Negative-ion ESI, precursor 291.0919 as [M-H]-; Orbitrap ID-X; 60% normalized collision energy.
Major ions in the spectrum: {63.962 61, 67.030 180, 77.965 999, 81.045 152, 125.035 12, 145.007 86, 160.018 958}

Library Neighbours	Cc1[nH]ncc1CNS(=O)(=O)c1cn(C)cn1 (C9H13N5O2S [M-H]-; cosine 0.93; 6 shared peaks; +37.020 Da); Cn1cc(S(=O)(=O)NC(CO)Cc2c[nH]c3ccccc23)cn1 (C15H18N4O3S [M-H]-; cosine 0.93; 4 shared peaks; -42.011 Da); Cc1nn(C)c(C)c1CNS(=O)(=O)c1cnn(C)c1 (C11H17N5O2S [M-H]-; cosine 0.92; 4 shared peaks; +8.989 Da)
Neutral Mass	292.0994
Candidate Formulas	C13H16N4O2S (-0.8 ppm), C14H22Cl2O2 (-1.7 ppm), C9H19ClF2N2O4 (-3.3 ppm), C8H16F4N4OS (+3.7 ppm), C15H17ClN2O2 (+4.5 ppm); 21 CHNOPSFCl formulas within 5 ppm
Formula	C13H16N4O2S
Fragments	160.018 C4H6N3O2S-; 77.965 NO2S-; 67.030 C3H3N2-
Smiles	Cn1cnc(S(=O)(=O)NC2Cc3ccccc3C2N)c1
